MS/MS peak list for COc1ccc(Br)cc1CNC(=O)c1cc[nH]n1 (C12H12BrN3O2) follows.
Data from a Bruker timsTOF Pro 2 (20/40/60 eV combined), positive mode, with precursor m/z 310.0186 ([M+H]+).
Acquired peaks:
>30%: 89.0390; 90.0465; 168.9652; 198.9763
5-30%: 92.0617; 95.0238; 120.0574
<5%: 119.0492; 124.0513
